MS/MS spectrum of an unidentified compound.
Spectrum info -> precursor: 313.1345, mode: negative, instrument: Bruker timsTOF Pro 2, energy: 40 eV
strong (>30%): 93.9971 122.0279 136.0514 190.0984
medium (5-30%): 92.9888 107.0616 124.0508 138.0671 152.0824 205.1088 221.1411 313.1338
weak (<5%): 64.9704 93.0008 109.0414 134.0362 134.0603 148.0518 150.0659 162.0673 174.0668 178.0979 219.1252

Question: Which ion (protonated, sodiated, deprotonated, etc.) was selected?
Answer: [M-H]-
Question: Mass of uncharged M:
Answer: 314.1413
Question: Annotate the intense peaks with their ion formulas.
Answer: 136.0514 C6H6N3O-, 122.0279 C3H8NO2S-, 93.9971 CH4NO2S-
Question: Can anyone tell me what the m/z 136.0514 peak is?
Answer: C6H6N3O-
Question: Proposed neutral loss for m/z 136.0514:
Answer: C7H15NO2S
Question: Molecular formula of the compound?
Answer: C13H22N4O3S
Question: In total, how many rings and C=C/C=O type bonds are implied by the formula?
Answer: 5
Question: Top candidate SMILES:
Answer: CCS(=O)(=O)N(C)C1CCN(c2nc(C)cc(=O)[nH]2)CC1
